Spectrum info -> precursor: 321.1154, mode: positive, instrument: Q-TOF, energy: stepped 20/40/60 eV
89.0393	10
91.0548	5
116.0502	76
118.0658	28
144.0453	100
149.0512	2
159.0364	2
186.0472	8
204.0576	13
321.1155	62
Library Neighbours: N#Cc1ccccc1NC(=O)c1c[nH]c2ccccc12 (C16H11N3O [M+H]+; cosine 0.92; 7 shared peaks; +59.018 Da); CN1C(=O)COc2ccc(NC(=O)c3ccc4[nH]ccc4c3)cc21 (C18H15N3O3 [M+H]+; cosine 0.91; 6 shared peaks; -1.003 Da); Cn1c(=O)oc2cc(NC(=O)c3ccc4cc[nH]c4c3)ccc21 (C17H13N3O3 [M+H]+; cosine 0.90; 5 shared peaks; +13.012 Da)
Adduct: [M+H]+
Formula: C18H13FN4O
Fragments: 204.0576 C10H7FN3O+, 186.0472 C10H5FN3+, 144.0453 C9H6NO+
Smiles: O=C(Nc1c[nH]nc1-c1ccccc1F)c1ccc2[nH]ccc2c1
